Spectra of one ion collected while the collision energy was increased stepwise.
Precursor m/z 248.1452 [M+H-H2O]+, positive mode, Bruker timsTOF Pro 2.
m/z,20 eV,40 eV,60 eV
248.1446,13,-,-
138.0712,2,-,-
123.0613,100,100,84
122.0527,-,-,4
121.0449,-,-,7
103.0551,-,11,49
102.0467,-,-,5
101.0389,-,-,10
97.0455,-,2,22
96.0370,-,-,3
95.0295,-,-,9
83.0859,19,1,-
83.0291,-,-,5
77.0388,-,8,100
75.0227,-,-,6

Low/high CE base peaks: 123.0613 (C8H8F+) / 77.0388 (C6H5+).
Question: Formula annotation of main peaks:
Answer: 123.0613 C8H8F+; 101.0389 C8H5+; 97.0455 C6H6F+; 83.0859 C6H11+; 77.0388 C6H5+
Question: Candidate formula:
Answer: C15H20FNO2
Question: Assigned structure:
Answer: Cc1cc(CNC(=O)CC(C)(O)C2CC2)ccc1F
